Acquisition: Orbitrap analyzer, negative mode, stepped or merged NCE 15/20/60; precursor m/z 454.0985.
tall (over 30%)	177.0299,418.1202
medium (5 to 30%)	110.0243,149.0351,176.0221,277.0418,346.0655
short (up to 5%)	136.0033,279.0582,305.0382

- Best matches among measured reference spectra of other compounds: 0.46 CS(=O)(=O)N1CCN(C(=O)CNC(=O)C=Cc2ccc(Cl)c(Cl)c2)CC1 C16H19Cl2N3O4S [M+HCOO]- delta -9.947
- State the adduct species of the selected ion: [M+Cl]-
- Possible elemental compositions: C20H19F2N3O5 (-0.4 ppm), C17H32Cl2FNOS2 (+1.1 ppm), C15H19F6N3O4 (+2.7 ppm), C16H26F4NO3PS (-3.9 ppm); 96 CHNOPSFCl formulas within 5 ppm
- What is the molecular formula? C20H19F2N3O5
- Major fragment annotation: 418.1202 C20H18F2N3O5-; 305.0382 C14H7F2N2O4-; 177.0299 C8H5N2O3-; 149.0351 C7H5N2O2-; 110.0243 C5H4NO2-
- What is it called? Dolutegravir
- Structure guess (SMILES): C1CC(C)N2C(=O)c3c(O)c(=O)c(C(=O)NCc4ccc(F)cc4F)cn3CC2O1
